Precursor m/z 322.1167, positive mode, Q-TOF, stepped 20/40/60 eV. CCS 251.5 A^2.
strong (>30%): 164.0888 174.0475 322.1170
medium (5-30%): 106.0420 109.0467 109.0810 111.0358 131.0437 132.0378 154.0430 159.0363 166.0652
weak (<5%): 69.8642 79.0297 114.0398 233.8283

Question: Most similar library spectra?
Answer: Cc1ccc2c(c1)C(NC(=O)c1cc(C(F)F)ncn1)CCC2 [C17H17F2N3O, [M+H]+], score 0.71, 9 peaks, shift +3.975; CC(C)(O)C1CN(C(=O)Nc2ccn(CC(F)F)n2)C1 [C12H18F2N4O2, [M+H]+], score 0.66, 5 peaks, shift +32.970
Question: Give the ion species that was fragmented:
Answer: [M+H]+
Question: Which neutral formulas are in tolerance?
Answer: C10H22ClF2N3O2S (+1.5 ppm), C16H14F3N3O (+1.6 ppm), C14H19N5S2 (+3.8 ppm), C18H15N3O3 (-6.0 ppm); 51 CHNOPSFCl formulas within 10 ppm
Question: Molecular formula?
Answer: C16H14F3N3O
Question: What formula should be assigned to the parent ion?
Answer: C16H15F3N3O+
Question: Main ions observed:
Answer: 174.0475 C6H6F2N3O+; 159.0363 C6H5F2N2O+; 154.0430 C6H5FN3O+; 111.0358 C5H4FN2+
Question: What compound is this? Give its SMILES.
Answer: O=C(NC1CCCc2cc(F)ccc21)c1cc(C(F)F)ncn1
